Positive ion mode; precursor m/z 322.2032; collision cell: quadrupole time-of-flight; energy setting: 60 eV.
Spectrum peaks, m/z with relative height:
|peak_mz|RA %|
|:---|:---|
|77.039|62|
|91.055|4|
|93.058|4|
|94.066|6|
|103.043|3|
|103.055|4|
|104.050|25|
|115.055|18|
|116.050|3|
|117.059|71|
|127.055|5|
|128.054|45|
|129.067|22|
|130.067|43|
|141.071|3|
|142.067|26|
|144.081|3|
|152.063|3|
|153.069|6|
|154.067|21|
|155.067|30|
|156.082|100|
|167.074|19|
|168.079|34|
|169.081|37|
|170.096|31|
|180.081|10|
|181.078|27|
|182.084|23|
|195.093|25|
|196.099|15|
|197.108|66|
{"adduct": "[M+H]+", "formula": "C19H23N5", "smiles": "c1ccccc1-n1nc(Cn2cnc(C(C)(C)C)n2)c2c1CCC2", "name": "3-tert-butyl-1-({1-phenyl-1H,4H,5H,6H-cyclopenta[c]pyrazol-3-yl}methyl)-1H-1,2,4-triazole"}
